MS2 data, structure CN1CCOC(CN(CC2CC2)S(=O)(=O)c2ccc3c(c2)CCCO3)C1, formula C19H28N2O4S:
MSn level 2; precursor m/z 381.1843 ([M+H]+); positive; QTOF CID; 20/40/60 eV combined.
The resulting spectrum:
79.055 2 C6H7+
100.076 5 C5H10NO+
103.055 2 C8H7+
105.071 8 C8H9+
112.076 2 C6H10NO+
114.092 3 C6H12NO+
133.066 16 C9H9O+
149.061 9
161.072 5
193.065 4
197.028 21 C9H9O3S+
284.097 3 C13H18NO4S+
327.139 34 C15H23N2O4S+
381.185 100 C19H29N2O4S+
